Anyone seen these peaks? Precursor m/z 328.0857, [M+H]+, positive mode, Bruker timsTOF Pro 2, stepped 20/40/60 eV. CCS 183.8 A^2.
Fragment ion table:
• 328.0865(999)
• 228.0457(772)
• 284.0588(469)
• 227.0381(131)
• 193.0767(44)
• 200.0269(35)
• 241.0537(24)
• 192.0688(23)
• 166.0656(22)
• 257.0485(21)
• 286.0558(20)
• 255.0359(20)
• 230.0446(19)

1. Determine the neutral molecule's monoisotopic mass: 327.0775
2. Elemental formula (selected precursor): C17H15ClN3O2+
3. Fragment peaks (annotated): 284.0588 C15H11ClN3O+, 227.0381 C13H8ClN2+, 193.0767 C13H9N2+
4. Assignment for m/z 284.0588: C15H11ClN3O+
5. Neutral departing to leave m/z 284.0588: C2H4O
6. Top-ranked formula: C17H14ClN3O2
7. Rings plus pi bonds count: 12
8. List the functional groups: amide; alcohol; benzene ring; imidazole; aryl chloride
9. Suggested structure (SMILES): O=C(c1ccc2ncn(-c3ccc(Cl)cc3)c2c1)N1CC(O)C1
10. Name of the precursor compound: 1-[1-(4-chlorophenyl)-1H-1,3-benzodiazole-6-carbonyl]azetidin-3-ol
